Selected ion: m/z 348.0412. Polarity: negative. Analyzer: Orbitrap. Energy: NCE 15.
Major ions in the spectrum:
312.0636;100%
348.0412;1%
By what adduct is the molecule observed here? [M+Cl]-. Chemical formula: C10H14F3N3O3S. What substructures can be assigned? sulfonamide, pyrazole, trifluoromethyl. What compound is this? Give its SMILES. FC(F)(F)CNS(=O)(=O)c1cnn(C2CCOCC2)c1.
